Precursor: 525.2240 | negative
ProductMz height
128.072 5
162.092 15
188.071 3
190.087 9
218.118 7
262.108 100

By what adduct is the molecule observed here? [2M-H]-
Neutral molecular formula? C14H17NO4
Best-matching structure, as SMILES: CCOC1CC1C(=O)NCc1cccc(C(=O)O)c1
Which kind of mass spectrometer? Bruker timsTOF Pro 2
Collision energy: 20/40/60 eV combined
Collision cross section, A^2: 224.3
